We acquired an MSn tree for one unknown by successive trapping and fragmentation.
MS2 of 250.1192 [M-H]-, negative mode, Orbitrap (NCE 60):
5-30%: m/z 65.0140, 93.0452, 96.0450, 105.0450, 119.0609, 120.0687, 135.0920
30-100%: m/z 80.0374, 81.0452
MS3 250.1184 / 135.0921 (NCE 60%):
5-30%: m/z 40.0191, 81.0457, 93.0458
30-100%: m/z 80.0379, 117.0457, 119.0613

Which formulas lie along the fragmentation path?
C12H16N3O3-, minus C4H5NO3 gives C8H11N2-
What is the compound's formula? C12H17N3O3. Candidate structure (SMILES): CCN1C(=O)CCC(C(=O)O)C1c1nccn1C.
